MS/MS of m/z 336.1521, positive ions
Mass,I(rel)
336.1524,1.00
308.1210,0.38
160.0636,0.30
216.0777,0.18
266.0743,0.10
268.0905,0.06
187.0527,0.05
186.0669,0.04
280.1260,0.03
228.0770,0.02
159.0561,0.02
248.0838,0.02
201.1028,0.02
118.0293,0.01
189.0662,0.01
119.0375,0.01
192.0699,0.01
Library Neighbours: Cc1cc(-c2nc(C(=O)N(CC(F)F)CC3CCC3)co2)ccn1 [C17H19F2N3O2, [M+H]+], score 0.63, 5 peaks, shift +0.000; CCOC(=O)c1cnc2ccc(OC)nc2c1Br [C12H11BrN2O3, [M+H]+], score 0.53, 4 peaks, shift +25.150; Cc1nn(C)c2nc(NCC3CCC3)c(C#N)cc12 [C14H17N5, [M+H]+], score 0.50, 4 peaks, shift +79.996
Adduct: [M+H]+
Neutral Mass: 335.1445
Formula: C17H19F2N3O2
Fragments: 308.1210 C15H16F2N3O2+, 268.0905 C12H12F2N3O2+, 266.0743 C12H10F2N3O2+, 216.0777 C11H10N3O2+, 160.0636 C9H8N2O+
Name: N-(cyclobutylmethyl)-N-(2,2-difluoroethyl)-2-methyl-4-oxo-3,4-dihydroquinazoline-7-carboxamide
Smiles: Cc1nc2cc(C(=O)N(CC(F)F)CC3CCC3)ccc2c(=O)[nH]1
Instrument: Bruker timsTOF Pro 2
Collision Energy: stepped 20/40/60 eV
Ccs: 185.7
